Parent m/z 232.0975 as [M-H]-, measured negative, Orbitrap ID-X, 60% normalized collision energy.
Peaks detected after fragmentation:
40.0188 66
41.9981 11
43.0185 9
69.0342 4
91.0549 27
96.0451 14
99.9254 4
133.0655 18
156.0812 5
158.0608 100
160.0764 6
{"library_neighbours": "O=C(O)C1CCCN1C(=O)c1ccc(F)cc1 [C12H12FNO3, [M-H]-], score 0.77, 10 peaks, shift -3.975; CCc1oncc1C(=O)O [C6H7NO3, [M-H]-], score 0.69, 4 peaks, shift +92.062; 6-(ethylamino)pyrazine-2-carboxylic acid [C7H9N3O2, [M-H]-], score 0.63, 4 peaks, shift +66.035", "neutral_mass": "233.1052", "formula": "C13H15NO3", "fragments": "158.0608 C10H8NO-; 91.0549 C7H7-; 40.0188 C2H2N-", "diagnostic_ions": "41.9981 = cyanate", "smiles": "c1c(C)cccc1C(=O)N1CCCC1C(=O)O"}
